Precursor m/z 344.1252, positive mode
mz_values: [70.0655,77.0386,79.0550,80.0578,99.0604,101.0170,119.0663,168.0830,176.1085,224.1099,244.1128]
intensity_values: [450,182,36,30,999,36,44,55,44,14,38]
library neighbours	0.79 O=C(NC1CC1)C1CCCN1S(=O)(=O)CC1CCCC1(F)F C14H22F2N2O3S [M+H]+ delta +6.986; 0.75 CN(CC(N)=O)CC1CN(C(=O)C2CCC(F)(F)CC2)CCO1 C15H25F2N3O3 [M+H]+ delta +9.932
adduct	[M+H]+
formula	C15H19F2N3O2S
precursor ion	C15H20F2N3O2S+
diagnostic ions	70.0655 = pyrrolinium (proline/pyrrolidine immonium)
smiles	O=C(Nc1nccs1)C1CCCN1C(=O)C1CCC(F)(F)CC1
instrument	Bruker timsTOF Pro 2
collision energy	60 eV
